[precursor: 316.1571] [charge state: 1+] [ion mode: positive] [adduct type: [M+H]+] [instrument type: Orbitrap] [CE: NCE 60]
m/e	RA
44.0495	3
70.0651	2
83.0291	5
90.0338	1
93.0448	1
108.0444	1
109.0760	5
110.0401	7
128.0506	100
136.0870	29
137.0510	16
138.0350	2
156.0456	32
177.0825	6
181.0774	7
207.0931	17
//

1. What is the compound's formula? C16H18FN5O
2. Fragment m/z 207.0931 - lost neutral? C5H7N3
3. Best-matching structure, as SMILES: Cc1cnc(C(=O)N2CCN(c3ncncc3C)CC2)c(F)c1
